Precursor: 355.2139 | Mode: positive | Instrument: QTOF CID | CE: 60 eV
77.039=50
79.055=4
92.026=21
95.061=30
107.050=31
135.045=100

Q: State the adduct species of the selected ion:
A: [M+H]+
Q: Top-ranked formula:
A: C20H26N4O2
Q: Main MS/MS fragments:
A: 135.045 C8H7O2+, 107.050 C7H7O+, 95.061 C5H7N2+, 79.055 C6H7+, 77.039 C6H5+
Q: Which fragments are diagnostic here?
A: 135.045 = methylenedioxybenzyl or methoxybenzoyl, 77.039 = phenyl
Q: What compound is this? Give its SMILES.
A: COc1ccc(C(=O)N(Cc2nccn2C)C2CC23CCNCC3)cc1
